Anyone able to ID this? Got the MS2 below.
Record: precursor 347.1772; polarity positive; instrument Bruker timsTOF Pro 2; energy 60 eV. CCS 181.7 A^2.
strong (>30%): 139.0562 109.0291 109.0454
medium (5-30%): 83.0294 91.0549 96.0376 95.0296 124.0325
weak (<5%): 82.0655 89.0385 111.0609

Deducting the [M+H]+ adduct from the precursor gives 347.1772 - 1.0073 = 346.1699 Da.
Taking C19H23FN2O3 from the 57 candidates at 10 ppm (+1.9 ppm error, RDBE 9).
Fragment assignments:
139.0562 C8H8FO+, loss of C11H16N2O2
109.0454 C7H6F+, loss of C12H18N2O3; fluorobenzyl
96.0376 C6H5F+, loss of C13H19N2O3
95.0296 C6H4F+, loss of C13H20N2O3
83.0294 C5H4F+, loss of C14H20N2O3
All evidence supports C19H23FN2O3 with the connectivity COc1cc(F)cc(CN2CCC(NC(=O)c3ccoc3C)CC2)c1.
